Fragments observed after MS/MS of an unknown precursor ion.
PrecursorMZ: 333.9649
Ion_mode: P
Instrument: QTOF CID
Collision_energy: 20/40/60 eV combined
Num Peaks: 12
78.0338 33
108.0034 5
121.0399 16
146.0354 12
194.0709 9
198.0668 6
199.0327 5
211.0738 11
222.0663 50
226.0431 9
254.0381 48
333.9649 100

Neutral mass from [M+H]+: 333.9649 - 1.0073 = 332.9576 Da.
Allowing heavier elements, C13H8BrN3OS fits at +1.4 ppm (RDBE 11).
Reading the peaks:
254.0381 C13H8N3OS+, loss of hydrogen bromide (BrH)
226.0431 C12H8N3S+, loss of CHBrO
146.0354 C7H4N3O+, loss of C6H5BrS
108.0034 C6H4S+, loss of C7H5BrN3O
Annotated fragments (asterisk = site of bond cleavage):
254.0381 *c1csc(C=Cc2nc3cnccc3c(=O)[nH]2)c1
146.0354 *c1nc2cnccc2c(=O)[nH]1
108.0034 *C=Cc1cc(*)cs1
Taken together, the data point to O=c1[nH]c(C=Cc2cc(Br)cs2)nc2cnccc12 (C13H8BrN3OS).
